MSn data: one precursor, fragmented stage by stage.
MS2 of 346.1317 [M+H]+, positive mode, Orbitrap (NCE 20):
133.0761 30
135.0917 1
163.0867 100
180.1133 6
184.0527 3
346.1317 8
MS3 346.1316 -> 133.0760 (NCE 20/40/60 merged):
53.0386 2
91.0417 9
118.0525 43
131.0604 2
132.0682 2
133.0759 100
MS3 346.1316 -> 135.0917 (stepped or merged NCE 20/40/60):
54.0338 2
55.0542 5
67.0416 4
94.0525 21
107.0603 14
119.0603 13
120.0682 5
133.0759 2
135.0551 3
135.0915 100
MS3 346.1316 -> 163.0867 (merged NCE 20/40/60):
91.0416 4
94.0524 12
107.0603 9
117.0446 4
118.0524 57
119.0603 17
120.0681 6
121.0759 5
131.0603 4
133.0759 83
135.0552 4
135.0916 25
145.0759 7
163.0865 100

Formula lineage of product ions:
C18H21ClN3O2+ -(C10H12ClNO2)-> C8H9N2+
C18H21ClN3O2+ -(C10H10ClNO2)-> C8H11N2+
C18H21ClN3O2+ -(C9H10ClNO)-> C9H11N2O+
Formula	C18H20ClN3O2
Smiles	O=C(CCc1cccc(Cl)c1)NC1(c2ncccn2)CCOCC1
Name	3-(3-chlorophenyl)-N-[4-(pyrimidin-2-yl)oxan-4-yl]propanamide
